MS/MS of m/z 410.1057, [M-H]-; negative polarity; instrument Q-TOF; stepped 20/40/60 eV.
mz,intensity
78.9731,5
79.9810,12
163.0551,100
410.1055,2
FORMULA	C17H22ClN5O3S
GROUPS	sulfonamide; urea; benzene ring; piperidine; pyrazole; aryl chloride
SMILES	Cn1ccc(C(NC(=O)N2CCC(S(N)(=O)=O)CC2)c2ccc(Cl)cc2)n1
NAME	N-[(4-chlorophenyl)(1-methyl-1H-pyrazol-3-yl)methyl]-4-sulfamoylpiperidine-1-carboxamide
